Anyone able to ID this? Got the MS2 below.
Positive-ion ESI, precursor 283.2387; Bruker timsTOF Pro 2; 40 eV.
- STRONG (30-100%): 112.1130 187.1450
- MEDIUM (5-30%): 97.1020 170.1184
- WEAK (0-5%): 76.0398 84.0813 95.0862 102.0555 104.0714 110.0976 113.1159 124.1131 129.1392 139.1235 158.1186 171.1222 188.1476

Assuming [M+H]+, what neutral mass results? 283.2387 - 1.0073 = 282.2314 Da.
Searched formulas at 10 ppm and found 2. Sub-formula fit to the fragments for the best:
C16H30N2O2 +2.5 ppm, 96%
C9H27FN8O +7.9 ppm, 1%
Result: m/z 170.1184 explained (C9H16NO2+, C16H30N2O2); not explained (C9H27FN8O).
Best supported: C16H30N2O2, mass error +2.5 ppm, RDBE 3.
Interpreting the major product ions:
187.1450 C9H19N2O2+, loss of C7H12
170.1184 C9H16NO2+, loss of C7H15N
112.1130 C7H14N+, loss of C9H17NO2
97.1020 C7H13+, loss of C9H18N2O2
95.0862 C7H11+, loss of C9H20N2O2
Explained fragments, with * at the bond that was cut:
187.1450 *OCC(=O)N1CCCC(C(C)N)C1
97.1020 *C1CCCCC1C
95.0862 *C1CCCCC1C
Formula C16H30N2O2 - structure CC(N)C1CCCN(C(=O)COC2CCCCC2C)C1.
